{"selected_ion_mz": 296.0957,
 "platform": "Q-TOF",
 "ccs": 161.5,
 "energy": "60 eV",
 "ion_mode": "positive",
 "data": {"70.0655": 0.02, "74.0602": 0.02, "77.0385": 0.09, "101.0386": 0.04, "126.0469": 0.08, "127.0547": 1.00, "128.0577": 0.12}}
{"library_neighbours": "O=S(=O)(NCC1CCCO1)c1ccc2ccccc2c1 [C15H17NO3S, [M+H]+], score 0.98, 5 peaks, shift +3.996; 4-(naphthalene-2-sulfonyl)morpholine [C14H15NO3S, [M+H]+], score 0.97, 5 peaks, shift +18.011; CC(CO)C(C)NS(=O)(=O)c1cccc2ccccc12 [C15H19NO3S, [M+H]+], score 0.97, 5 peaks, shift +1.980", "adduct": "[M+H]+", "formula": "C14H17NO4S", "smiles": "O=S(=O)(c1ccc2ccccc2c1)N(CCO)CCO"}
